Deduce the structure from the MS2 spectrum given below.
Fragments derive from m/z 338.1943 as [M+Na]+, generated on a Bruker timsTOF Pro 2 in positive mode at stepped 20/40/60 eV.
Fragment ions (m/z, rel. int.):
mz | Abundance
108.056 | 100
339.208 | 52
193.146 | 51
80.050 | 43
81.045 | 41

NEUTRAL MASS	315.2059
PRECURSOR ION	C17H25N5NaO+
FRAGMENTS	193.146 C10H17N4+, 108.056 C5H6N3+, 81.045 C4H5N2+, 80.050 C5H6N+
FORMULA	C17H25N5O
RDBE	8
GROUPS	nitrile; urea; pyrazole
SMILES	CC(C1CC1)n1cc(NC(=O)NCC2CCC(C#N)CC2)cn1
NAME	1-[(4-cyanocyclohexyl)methyl]-3-[1-(1-cyclopropylethyl)-1H-pyrazol-4-yl]urea
